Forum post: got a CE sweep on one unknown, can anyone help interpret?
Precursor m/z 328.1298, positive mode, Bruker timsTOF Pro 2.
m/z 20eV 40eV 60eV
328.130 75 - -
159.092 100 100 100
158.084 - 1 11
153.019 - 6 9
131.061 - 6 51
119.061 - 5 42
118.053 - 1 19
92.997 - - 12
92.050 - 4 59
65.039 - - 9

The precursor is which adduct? [M+H]+. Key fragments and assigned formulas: 159.092 C10H11N2+; 158.084 C10H10N2+; 131.061 C8H7N2+; 119.061 C7H7N2+; 118.053 C7H6N2+; 92.997 C5HO2+. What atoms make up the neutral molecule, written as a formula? C17H17N3O4. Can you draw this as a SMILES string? O=C(OC)c1coc(C(=O)NC(CC)c2nc3ccccc3[nH]2)c1.
